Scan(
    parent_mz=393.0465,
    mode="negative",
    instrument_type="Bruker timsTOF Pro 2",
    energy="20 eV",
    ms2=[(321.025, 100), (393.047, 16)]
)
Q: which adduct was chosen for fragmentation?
[M-H]-
Write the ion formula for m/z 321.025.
C14H14BrN2O2-
Composition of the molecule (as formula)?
C17H19BrN2O4
Substructures:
carboxylic acid; amide; benzene ring; indole; aryl bromide
Q: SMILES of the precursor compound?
O=C(O)CCN(C(=O)c1cc2cc(Br)ccc2[nH]1)C1CCOCC1
